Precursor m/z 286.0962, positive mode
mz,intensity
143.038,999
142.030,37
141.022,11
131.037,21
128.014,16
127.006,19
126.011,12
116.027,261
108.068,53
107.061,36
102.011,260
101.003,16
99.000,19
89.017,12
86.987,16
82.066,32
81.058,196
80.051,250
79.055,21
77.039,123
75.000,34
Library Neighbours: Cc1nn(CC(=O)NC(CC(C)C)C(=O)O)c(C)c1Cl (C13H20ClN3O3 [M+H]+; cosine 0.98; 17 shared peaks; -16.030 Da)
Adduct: [M+H]+
Formula: C12H16ClN3O3
Fragments: 143.038 C6H8ClN2+, 81.058 C5H7N+, 80.051 C5H6N+
Smiles: Cc1nn(CC(=O)NC2(C(=O)O)CCC2)c(C)c1Cl
Instrument: Bruker timsTOF Pro 2
Collision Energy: 60 eV
Ccs: 163.0
